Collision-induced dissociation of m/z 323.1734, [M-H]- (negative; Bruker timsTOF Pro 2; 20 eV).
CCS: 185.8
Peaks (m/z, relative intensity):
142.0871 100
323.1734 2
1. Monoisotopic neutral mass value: 324.1798
2. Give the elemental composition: C15H24N4O4
3. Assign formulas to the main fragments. 142.0871 C7H12NO2-
4. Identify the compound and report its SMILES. COCCn1cc(CNC(=O)N2CCC(C(=O)O)C(C)C2)cn1
